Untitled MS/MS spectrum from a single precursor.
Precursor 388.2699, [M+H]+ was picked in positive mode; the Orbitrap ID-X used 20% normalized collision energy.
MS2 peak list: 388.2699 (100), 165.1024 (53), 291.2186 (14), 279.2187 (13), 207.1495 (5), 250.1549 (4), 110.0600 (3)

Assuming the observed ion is [M+H]+, M is 388.2699 - 1.0073 = 387.2626 Da.
11 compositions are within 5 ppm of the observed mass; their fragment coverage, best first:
C21H33N5O2 -2.1 ppm, 100%
C16H34ClN9 +0.1 ppm, 97%
C18H37ClF3N3 -0.5 ppm, 63%
C12H35FN9O2P -2.4 ppm, 34%
Discriminating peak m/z 110.0600: C21H33N5O2 explains as C6H8NO+; C16H34ClN9 has no candidate.
Preferred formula C21H33N5O2 -- -2.1 ppm, RDBE 8, strongest fragment support.
With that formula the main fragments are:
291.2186 C16H27N4O+, loss of C5H7NO
279.2187 C15H27N4O+, loss of C6H7NO
250.1549 C13H20N3O2+, loss of C8H14N2
207.1495 C12H19N2O+, loss of C9H15N3O
165.1024 C9H13N2O+, loss of C12H21N3O
Substructure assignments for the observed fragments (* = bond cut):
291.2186 *CN1CCC(CNC(=O)c2cn(C)nc2C(C)(C)C)CC1
279.2187 *N1CCC(CNC(=O)c2cn(C)nc2C(C)(C)C)CC1
250.1549 *C(=O)NCC1CCN(Cc2nc(C)c(C)o2)CC1
207.1495 *CC1CCN(Cc2nc(C)c(C)o2)CC1
The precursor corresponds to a C21H33N5O2 species with structure Cc1nc(CN2CCC(CNC(=O)c3cn(C)nc3C(C)(C)C)CC2)oc1C.
